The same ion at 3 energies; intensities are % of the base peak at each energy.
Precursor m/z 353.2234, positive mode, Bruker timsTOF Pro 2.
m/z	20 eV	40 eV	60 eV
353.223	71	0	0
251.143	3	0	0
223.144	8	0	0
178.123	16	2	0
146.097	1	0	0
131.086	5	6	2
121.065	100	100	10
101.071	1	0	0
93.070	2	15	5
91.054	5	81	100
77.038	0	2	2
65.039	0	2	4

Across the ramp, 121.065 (C8H9O+) is the base peak at the low end and 91.054 (C7H7+) at the high end.
- Precursor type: [M+H]+
- Major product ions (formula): 178.123 C11H16NO+, 121.065 C8H9O+, 93.070 C7H9+, 91.054 C7H7+
- Give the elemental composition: C22H28N2O2
- In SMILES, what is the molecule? COc1ccccc1CN(C)C(C)C(=O)NC1CCCc2ccccc21
- Compound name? 2-{[(2-methoxyphenyl)methyl](methyl)amino}-N-(1,2,3,4-tetrahydronaphthalen-1-yl)propanamide
